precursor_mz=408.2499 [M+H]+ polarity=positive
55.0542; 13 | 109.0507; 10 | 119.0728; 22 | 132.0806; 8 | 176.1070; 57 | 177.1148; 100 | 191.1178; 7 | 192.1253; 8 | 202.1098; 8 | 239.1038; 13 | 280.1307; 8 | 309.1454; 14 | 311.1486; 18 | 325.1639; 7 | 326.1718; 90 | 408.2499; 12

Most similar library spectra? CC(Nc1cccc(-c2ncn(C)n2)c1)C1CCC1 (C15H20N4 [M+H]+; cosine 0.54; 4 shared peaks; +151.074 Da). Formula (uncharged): C22H29N7O. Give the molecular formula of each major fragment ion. 326.1718 C16H20N7O+; 177.1148 C11H15NO+; 176.1070 C11H14NO+. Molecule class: Oxazinanes / Morpholines. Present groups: aniline nitrogen; benzene ring; morpholine; imidazole; pyrimidine. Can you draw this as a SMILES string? Cc1cc(N2CCOCC2)ccc1Nc1nc(NC2CCCCC2)c2[nH]cnc2n1. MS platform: Orbitrap ID-X. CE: NCE 60%.
